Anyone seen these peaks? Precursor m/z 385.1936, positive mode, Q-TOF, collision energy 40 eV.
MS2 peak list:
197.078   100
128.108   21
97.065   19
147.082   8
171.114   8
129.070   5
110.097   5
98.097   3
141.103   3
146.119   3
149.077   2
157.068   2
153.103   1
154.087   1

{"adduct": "[M+H]+", "formula": "C19H26F2N2O4", "smiles": "CN(CC1(O)CCOCC1)C(=O)NC1CCCc2cc(OC(F)F)ccc21"}
